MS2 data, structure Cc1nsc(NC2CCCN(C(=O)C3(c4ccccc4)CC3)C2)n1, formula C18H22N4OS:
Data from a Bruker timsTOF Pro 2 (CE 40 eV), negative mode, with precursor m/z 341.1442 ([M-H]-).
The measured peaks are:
# DOMINANT (above 30% of base peak)
268.1461
# INTERMEDIATE (5-30%)
95.0617 [C5H7N2-] 122.0731 124.0876
# MINOR (below 5%)
150.0673 226.1232 [C15H16NO-]
CCS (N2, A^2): 181.6
